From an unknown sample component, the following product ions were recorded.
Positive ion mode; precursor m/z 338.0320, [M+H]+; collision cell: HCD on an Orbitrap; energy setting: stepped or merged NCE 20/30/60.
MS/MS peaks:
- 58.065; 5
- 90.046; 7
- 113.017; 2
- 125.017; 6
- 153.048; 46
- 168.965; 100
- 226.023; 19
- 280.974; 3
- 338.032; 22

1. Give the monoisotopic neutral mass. 337.0248
2. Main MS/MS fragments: 226.023 C10H13BrN+; 168.965 C7H6Br+; 153.048 C7H9N2S+; 125.017 C5H5N2S+; 90.046 C7H6+; 58.065 C3H8N+
3. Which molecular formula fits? C14H16BrN3S
4. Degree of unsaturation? 8
5. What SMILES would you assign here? Brc1ccc(CNCCCSc2ncccn2)cc1
